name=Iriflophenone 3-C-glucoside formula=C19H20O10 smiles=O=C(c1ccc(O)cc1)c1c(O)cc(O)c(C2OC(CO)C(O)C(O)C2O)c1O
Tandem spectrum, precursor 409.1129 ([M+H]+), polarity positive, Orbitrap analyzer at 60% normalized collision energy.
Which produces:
<pre>
57.0335;17,
68.9971;7,
81.0335;8,
85.0284;38,
95.0492;7,
109.0285;11,
121.0285;100,
135.0442;7,
149.0235;9,
153.0183;12,
163.0392;19,
165.0185;50,
177.0186;44,
183.0292;20,
189.0186;13,
191.0342;38,
195.0292;47,
203.0342;7,
219.0292;10,
231.0293;24
</pre>
